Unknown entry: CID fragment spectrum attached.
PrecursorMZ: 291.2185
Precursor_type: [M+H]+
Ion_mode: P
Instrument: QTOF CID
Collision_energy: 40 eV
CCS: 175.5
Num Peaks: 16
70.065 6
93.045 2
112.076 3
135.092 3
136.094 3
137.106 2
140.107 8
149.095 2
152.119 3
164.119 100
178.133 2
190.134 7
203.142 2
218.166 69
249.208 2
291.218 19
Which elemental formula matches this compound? C16H26N4O
Title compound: N-methyl-N-{1-[6-methyl-2-(propan-2-yl)pyrimidin-4-yl]piperidin-4-yl}acetamide
Annotation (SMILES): c1(N2CCC(N(C)C(C)=O)CC2)cc(C)nc(C(C)C)n1
